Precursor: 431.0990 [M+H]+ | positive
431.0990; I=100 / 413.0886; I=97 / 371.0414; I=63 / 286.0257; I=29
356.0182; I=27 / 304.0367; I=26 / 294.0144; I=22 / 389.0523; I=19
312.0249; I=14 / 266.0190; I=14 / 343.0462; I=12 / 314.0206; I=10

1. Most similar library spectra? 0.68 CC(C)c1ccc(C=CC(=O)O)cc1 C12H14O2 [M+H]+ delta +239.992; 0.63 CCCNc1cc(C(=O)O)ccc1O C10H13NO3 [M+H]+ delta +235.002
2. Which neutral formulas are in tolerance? C18H10F4N8O (+0.8 ppm), C17H17F3N4O4S (-1.2 ppm), C12H20FN4O10P (+3.8 ppm); 157 CHNOPSFCl formulas within 5 ppm
3. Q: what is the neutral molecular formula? C17H17F3N4O4S
4. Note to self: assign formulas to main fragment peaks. 413.0886 C17H16F3N4O3S+, 389.0523 C14H12F3N4O4S+
5. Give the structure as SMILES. Cc1[nH]nc(C(F)(F)F)c1Cc1sc2c(c1C(=O)O)c(=O)n(C)c(=O)n2C(C)C
6. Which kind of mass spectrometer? Orbitrap ID-X, MSn scans merged into one pseudo-MS2
7. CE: stepped or merged NCE 20/30/40/60
